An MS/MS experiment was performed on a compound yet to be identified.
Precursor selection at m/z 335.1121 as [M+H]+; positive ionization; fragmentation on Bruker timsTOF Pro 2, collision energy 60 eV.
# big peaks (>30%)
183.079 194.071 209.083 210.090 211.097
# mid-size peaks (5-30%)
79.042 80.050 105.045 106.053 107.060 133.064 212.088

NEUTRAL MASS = 334.1041
PRECURSOR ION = C16H14F3N4O+
FORMULA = C16H13F3N4O
RDBE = 11
GROUPS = amide, benzene ring, pyridine, imidazole, trifluoromethyl
SMILES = O=C(CCC(F)(F)F)Nc1ccc2[nH]c(-c3ccccn3)nc2c1
